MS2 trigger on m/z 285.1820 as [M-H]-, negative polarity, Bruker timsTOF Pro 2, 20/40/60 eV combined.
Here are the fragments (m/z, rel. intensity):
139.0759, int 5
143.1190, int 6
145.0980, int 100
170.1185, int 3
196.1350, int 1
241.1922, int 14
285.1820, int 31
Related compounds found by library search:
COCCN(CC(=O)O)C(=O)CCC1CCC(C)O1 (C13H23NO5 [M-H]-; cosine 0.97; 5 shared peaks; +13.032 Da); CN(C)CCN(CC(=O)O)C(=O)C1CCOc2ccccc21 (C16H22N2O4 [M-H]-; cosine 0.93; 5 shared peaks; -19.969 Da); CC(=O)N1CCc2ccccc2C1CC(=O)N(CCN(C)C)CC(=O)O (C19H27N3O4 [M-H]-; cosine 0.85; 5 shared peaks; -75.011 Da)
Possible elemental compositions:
C14H26N2O4 (+0.1 ppm), C15H27FN2S (+4.8 ppm), C17H25F3 (-5.4 ppm), C14H26F4O (-9.4 ppm), C10H22N8O2 (+9.4 ppm); 8 CHNOPSFCl formulas within 10 ppm
Composition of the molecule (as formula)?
C14H26N2O4
Annotate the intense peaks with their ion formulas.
241.1922 C13H25N2O2-, 145.0980 C6H13N2O2-, 143.1190 C7H15N2O-, 139.0759 C8H11O2-
Annotated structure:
CC1CCC(CCC(=O)N(CCN(C)C)CC(=O)O)O1
